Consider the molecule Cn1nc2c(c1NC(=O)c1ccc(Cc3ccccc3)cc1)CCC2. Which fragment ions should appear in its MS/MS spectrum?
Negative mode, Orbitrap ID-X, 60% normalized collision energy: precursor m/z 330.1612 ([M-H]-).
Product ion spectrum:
41.998;33 CNO-
52.019;11
107.061;14 C6H7N2-
134.036;22 C6H4N3O-
134.072;25 C7H8N3-
167.086;64 C13H11-
235.087;32 C15H11N2O-
314.128;8
330.161;100 C21H20N3O-
